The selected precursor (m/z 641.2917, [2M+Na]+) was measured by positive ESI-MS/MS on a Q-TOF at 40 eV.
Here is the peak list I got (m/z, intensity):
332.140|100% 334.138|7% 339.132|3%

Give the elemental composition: C15H23N3O2S. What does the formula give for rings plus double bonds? 6.
